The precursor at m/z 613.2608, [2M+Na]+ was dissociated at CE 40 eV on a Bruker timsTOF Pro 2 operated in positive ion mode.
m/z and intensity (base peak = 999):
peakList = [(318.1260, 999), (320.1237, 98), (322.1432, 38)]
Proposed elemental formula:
C14H21N3O2S
